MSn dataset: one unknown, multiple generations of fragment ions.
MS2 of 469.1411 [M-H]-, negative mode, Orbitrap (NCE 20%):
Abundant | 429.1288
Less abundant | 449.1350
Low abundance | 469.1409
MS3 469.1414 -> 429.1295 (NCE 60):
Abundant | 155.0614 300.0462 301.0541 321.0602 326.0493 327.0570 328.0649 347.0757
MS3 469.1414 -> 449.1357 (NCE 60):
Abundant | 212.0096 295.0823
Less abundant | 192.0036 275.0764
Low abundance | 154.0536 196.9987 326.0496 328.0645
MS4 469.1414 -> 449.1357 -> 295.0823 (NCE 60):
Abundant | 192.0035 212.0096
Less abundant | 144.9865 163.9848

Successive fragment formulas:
C23H20F3N6S- -(F2H2)-> C23H18FN6S-
C23H20F3N6S- -(FH)-> C23H19F2N6S- -(C10H6N2)-> C13H13F2N4S-
formula: C23H21F3N6S
class: Thienopyrimidines
smiles: N#Cc1cc2cc(CN3CCC(Nc4ncnc5sc(CC(F)(F)F)cc45)CC3)ccc2[nH]1
